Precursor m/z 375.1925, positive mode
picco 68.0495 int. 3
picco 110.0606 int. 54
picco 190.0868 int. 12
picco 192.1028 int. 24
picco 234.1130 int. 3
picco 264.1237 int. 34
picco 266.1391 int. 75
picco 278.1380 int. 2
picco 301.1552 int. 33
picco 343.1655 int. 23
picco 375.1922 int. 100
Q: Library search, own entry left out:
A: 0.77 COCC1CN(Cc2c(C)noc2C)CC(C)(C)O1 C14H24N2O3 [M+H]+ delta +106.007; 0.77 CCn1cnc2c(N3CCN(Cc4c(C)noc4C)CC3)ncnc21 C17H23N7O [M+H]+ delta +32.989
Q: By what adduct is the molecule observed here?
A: [M+H]+
Q: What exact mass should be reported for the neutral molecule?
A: 374.1842
Q: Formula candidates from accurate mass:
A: C13H23F5N6O (-0.3 ppm), C16H33F2O3PS (-1.0 ppm), C10H27FN8O4S (-2.1 ppm), C20H26N2O5 (+2.8 ppm), C24H26N2S (+9.5 ppm); 74 CHNOPSFCl formulas within 10 ppm
Q: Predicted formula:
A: C20H26N2O5
Q: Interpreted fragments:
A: 266.1391 C14H20NO4+; 264.1237 C14H18NO4+; 110.0606 C6H8NO+
Q: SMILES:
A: Cc1noc(C)c1CN1CCc2cc(OC)c(OC)cc2C1CC(=O)OC
Q: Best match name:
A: methyl 2-{2-[(3,5-dimethyl-1,2-oxazol-4-yl)methyl]-6,7-dimethoxy-1,2,3,4-tetrahydroisoquinolin-1-yl}acetate
Q: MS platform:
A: Bruker timsTOF Pro 2
Q: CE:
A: 20 eV
Q: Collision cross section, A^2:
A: 189.6
